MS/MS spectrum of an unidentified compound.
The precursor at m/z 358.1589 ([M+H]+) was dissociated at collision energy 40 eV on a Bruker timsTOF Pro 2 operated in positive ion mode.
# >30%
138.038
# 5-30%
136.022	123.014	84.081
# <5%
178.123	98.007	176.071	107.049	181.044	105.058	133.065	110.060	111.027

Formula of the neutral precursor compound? C19H23N3O2S
Suggested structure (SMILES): O=C(NC(c1nccs1)C1CC1)N1CCC(Oc2ccccc2)CC1
